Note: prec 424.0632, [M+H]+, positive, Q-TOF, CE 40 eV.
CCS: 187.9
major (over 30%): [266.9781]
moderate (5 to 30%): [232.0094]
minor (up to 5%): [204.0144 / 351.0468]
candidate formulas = C19H16Cl2FN3O3 (+1.5 ppm), C17H21Cl2FNO4P (-2.4 ppm), C11H19F2N3O8S2 (-5.3 ppm), C20H11ClFN5O3 (+5.9 ppm), C26H11F2NOS (+7.0 ppm); 262 CHNOPSFCl formulas within 10 ppm
formula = C19H16Cl2FN3O3
fragments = 266.9781 C13H6Cl2FO+
smiles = NC(=O)CN1CCN(C(=O)c2ccc(F)cc2-c2ccc(Cl)c(Cl)c2)CC1=O
